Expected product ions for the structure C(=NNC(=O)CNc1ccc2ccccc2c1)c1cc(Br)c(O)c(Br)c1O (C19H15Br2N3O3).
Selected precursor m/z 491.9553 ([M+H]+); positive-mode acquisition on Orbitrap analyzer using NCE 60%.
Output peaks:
mass/charge: 156.0809,129.0700,212.9425,128.0621,184.0761,291.8613,145.0649,143.0732,154.0653
INTENSITY: 1000,209,202,95,58,36,35,35,25
ann: C11H10N+,C10H9+,C7H4BrNO2+,C10H8+,C12H10NO+,C7H4Br2NO2+,-,C10H9N+,C11H8N+
